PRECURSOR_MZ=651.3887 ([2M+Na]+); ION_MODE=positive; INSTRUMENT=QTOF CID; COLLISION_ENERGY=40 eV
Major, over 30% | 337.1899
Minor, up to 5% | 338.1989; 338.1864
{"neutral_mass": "314.1994", "formula": "C19H26N2O2"}
